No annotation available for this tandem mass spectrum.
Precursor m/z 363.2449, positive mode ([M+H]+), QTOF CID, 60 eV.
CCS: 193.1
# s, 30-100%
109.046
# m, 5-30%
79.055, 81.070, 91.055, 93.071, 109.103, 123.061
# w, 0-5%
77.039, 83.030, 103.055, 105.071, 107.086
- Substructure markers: 109.046 = fluorobenzyl
- Neutral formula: C21H31FN2O2
- Unsaturation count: 7
- Suggested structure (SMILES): CC(C)(CNC(=O)NC1CCC2(CCOCC2)CC1)c1cccc(F)c1
- What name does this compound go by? 1-[2-(3-fluorophenyl)-2-methylpropyl]-3-{3-oxaspiro[5.5]undecan-9-yl}urea
